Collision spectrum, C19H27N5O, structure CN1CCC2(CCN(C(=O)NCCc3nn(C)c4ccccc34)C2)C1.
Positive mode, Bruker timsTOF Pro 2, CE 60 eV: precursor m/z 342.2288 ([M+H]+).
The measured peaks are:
79.0543 = 0.08
92.0500 = 0.10
96.0811 = 0.11
117.0578 = 0.14
119.0612 = 0.21
131.0613 = 0.09
144.0689 = 0.31
159.0924 = 1.00
CCS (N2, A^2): 189.0
